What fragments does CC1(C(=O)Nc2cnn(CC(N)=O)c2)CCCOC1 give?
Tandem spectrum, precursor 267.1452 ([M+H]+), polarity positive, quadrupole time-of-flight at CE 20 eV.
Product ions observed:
{"msms": [[99.081, 100], [127.076, 6], [141.078, 10], [222.124, 6], [249.135, 5], [267.146, 60]]}
